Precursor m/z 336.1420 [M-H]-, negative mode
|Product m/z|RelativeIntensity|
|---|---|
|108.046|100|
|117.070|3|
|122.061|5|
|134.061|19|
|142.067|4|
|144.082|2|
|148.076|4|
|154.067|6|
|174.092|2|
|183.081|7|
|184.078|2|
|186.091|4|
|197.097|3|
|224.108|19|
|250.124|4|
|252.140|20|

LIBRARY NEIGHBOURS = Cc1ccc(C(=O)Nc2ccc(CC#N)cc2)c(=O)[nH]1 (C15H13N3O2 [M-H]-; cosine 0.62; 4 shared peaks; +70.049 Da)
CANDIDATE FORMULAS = C18H21F2NO3 (+1.0 ppm), C15H22F3NO4 (-2.4 ppm), C21H20FNO2 (+4.4 ppm), C16H20F5NO (+8.2 ppm), C17H23NO6 (-9.7 ppm); 41 CHNOPSFCl formulas within 10 ppm
FORMULA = C18H21F2NO3
FRAGMENTS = 224.108 C15H14NO-, 134.061 C8H8NO-, 108.046 C6H6NO-
SMILES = CC1(C(=O)N2CCC(c3ccccc3C(=O)O)CC2)CC(F)(F)C1
NAME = 2-[1-(3,3-difluoro-1-methylcyclobutanecarbonyl)piperidin-4-yl]benzoic acid
INSTRUMENT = Bruker timsTOF Pro 2
COLLISION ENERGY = 40 eV
CCS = 185.1
